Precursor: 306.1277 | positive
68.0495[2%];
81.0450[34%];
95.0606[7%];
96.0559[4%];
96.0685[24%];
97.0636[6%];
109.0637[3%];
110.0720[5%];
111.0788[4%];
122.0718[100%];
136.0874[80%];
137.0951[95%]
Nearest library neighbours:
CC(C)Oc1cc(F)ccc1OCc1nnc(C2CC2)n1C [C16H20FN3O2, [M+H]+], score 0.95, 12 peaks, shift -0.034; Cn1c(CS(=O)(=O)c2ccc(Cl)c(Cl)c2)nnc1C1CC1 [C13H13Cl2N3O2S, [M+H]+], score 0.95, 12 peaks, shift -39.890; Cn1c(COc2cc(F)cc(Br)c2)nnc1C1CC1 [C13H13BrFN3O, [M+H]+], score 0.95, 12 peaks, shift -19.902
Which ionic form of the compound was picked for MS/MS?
[M+H]+
Monoisotopic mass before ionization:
305.1198
Candidate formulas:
C15H19N3O2S (+2.1 ppm), C17H17F2NO2 (-7.6 ppm), C10H17F2N7S (-9.8 ppm); 40 CHNOPSFCl formulas within 10 ppm
Which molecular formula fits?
C15H19N3O2S
Major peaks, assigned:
136.0874 C7H10N3+, 122.0718 C6H8N3+, 110.0720 C5H8N3+, 96.0559 C4H6N3+, 81.0450 C4H5N2+
Which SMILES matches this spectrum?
n1(C)c(CS(=O)c2ccc(COC)cc2)nnc1C1CC1
Instrument:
Bruker timsTOF Pro 2
Energy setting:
40 eV
Collision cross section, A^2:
166.1
